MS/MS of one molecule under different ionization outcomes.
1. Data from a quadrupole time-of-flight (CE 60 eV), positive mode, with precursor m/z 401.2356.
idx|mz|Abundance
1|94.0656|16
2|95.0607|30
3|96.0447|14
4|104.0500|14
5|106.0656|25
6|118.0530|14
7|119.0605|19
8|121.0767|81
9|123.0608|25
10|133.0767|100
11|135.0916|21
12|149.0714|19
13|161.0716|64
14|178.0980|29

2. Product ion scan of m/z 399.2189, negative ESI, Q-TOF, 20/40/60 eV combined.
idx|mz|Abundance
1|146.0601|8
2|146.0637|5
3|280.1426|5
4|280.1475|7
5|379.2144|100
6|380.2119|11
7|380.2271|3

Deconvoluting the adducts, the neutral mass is 400.2283 from 401.2356 as [M+H]+; 400.2262 from 399.2189 as [M-H]-.
formula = C22H29FN4O2
fragments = from the [M+H]+ precursor, 178.0980 C9H12N3O+, 135.0916 C8H11N2+, 123.0608 C8H8F+, 106.0656 C7H8N+, 95.0607 C5H7N2+
smiles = c1(F)ccccc1C(C)C(=O)NCC1CC(=O)N(C(C)(C)C)C1c1cnn(C)c1
